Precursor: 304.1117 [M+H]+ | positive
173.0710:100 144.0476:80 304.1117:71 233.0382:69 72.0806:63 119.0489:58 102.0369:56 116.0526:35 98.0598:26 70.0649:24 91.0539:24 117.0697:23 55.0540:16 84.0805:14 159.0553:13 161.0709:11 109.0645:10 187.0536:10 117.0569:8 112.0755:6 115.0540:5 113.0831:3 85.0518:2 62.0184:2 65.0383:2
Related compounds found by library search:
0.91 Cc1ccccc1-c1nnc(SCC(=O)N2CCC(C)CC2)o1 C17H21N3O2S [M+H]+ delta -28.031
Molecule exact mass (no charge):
303.1041
Formula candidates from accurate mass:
C13H11F2N7 (+0.1 ppm), C15H17N3O2S (+0.9 ppm), C11H20ClF2NO4 (-1.5 ppm), C10H12F3N7O (-3.7 ppm); 20 CHNOPSFCl formulas within 5 ppm
What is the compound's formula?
C15H17N3O2S
Major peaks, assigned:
233.0382 C11H9N2O2S+, 144.0476 C6H10NOS+, 72.0806 C4H10N+
Diagnostic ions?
70.0649 = pyrrolinium (proline/pyrrolidine immonium)
Deduced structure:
C1CCCN1C(=O)CSc1nnc(-c2cccc(C)c2)o1
MS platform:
Orbitrap ID-X
Which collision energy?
stepped or merged NCE 20/30/60
